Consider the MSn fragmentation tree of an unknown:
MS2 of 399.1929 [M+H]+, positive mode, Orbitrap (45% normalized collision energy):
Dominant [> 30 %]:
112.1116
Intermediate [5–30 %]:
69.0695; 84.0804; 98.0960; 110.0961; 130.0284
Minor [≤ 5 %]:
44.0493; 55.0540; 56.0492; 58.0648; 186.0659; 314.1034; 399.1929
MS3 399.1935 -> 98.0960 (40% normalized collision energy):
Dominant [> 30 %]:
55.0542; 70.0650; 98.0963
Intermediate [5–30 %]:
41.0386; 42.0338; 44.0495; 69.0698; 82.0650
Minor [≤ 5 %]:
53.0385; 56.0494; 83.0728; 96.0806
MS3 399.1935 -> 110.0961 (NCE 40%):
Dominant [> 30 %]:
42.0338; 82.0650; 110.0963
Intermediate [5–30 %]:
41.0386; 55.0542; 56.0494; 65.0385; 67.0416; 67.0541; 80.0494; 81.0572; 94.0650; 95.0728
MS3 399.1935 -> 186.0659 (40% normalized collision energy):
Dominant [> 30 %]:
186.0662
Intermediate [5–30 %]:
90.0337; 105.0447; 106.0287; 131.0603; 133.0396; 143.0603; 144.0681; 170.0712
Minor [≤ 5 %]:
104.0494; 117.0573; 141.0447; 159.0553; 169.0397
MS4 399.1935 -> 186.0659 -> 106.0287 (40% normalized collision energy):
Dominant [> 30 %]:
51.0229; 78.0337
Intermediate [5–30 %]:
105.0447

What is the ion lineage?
C23H23N6O+ -(C17H11N5O)-> C6H12N+
C23H23N6O+ -(C16H11N5O)-> C7H12N+
FORMULA: C23H22N6O
SMILES: N#Cc1ccc(-c2nc(-c3ccc4c(c3)ncn4CCN3CCCCC3)no2)cc1
NAME: 4-(3-{1-[2-(PIPERIDIN-1-YL)ETHYL]-1H-1,3-BENZODIAZOL-5-YL}-1,2,4-OXADIAZOL-5-YL)BENZONITRILE
